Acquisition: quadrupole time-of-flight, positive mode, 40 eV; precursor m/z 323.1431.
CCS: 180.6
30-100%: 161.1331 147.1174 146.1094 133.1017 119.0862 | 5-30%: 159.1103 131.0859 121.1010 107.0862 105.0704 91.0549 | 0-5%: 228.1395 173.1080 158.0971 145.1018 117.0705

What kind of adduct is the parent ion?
[M+H]+
How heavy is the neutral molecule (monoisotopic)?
322.1351
Possible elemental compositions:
C16H22N2O3S (+2.2 ppm), C16H22F4S (-6.2 ppm), C17H23O4P (+7.5 ppm), C16H19FN2O4 (+9.1 ppm); 45 CHNOPSFCl formulas within 10 ppm
What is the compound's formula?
C16H22N2O3S
Major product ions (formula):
161.1331 C12H17+; 147.1174 C11H15+; 146.1094 C11H14+; 145.1018 C11H13+; 107.0862 C8H11+; 105.0704 C8H9+
Calculate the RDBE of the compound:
7
Structure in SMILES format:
CC(C)(C)c1cc(C)c(S(=O)(=O)Nc2nocc2C)c(C)c1
